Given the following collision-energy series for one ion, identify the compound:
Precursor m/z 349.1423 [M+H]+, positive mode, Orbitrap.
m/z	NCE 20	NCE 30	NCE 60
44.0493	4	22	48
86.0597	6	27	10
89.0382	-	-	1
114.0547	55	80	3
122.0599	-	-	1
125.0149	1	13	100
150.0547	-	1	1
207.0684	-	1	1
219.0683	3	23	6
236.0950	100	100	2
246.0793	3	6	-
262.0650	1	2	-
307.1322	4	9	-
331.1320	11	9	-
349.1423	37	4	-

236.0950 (C12H15ClN3+) dominates at low energy and 125.0149 (C7H6Cl+) at high energy.
{"fragments": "331.1320 C17H20ClN4O+; 236.0950 C12H15ClN3+; 219.0683 C12H12ClN2+; 125.0149 C7H6Cl+; 114.0547 C5H8NO2+; 86.0597 C4H8NO+; 44.0493 C2H6N+", "formula": "C17H21ClN4O2", "smiles": "CC(=O)N(C)CC(=O)NCCc1cn(Cc2ccc(Cl)cc2)cn1"}
